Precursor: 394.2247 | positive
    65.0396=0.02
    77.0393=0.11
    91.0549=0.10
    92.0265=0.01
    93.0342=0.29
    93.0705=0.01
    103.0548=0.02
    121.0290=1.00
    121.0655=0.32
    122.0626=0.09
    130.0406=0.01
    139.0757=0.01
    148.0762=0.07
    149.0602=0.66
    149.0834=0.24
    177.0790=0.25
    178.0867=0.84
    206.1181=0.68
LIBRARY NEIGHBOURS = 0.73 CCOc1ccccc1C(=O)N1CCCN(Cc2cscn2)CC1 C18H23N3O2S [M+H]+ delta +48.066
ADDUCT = [M+H]+
NEUTRAL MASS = 393.2165
FORMULA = C22H27N5O2
DIAGNOSTIC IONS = 77.0393 = phenyl
RDBE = 12
SMILES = CCOc1cccc(C(=O)N(C)CCN2CCN(c3ccc(C#N)nc3)CC2)c1
NAME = N-{2-[4-(6-cyanopyridin-3-yl)piperazin-1-yl]ethyl}-3-ethoxy-N-methylbenzamide
INSTRUMENT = Bruker timsTOF Pro 2
COLLISION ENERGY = 60 eV
CCS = 211.8
